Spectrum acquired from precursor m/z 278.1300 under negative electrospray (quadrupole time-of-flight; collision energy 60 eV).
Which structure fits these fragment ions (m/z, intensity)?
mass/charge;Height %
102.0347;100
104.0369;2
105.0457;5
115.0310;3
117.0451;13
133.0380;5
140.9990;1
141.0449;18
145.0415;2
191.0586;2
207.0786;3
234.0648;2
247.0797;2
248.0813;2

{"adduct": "[M-H]-", "formula": "C17H17N3O", "smiles": "CCCC(=O)Nc1ccc(-n2ncc3ccccc32)cc1"}
